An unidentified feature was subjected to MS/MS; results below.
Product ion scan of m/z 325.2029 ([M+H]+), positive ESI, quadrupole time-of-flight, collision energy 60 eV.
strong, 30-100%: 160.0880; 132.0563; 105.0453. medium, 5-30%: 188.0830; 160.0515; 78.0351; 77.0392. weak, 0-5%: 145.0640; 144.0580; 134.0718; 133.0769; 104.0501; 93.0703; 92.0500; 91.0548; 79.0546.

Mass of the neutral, [M+H]+ basis: 325.2029 - 1.0073 = 324.1956 Da
Considering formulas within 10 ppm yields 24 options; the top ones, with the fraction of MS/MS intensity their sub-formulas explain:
C16H25FN4O2 -1.6 ppm, 85%
C19H24N4O +1.9 ppm, 97%
C12H21FN10 +6.6 ppm, 81%
C16H28N4OS -8.5 ppm, 82%
C19H24N4O explains the most fragment signal, so it is taken as the formula (+1.9 ppm, 10 rings plus double bonds).
Assign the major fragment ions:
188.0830 C10H10N3O+, loss of C9H15N
160.0880 C9H10N3+, loss of C10H15NO
160.0515 C8H6N3O+, loss of C11H19N
145.0640 C10H9O+, loss of C9H16N4
132.0563 C7H6N3+, loss of C12H19NO
92.0500 C6H6N+, loss of C13H19N3O
79.0546 C6H7+, loss of C13H18N4O
78.0351 C5H4N+, loss of C14H21N3O
77.0392 C6H5+, loss of C13H20N4O
Substructures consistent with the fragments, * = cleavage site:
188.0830 *C(=O)c1cc2cnn(CC)c2nc1C
160.0880 *c1cc2cnn(CC)c2nc1C
160.0515 *C(=O)c1cc2cnn(*)c2nc1C
132.0563 *c1cc2cnn(*)c2nc1C
Verdict: C(C)n1ncc2cc(C(=O)N3CC4(CCC4)C3C3CC3)c(C)nc21 (formula C19H24N4O).
Stereochemistry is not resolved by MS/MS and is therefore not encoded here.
